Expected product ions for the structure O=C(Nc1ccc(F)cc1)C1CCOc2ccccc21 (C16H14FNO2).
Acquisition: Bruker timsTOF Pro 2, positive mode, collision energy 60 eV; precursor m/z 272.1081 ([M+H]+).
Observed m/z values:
strong (>30%): 77.0389 79.0545 103.0552 105.0708
medium (5-30%): 83.0292 95.0299 110.0406 111.0484 115.0550 133.0661
weak (<5%): 91.0546 107.0497
Ion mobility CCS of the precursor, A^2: 160.7
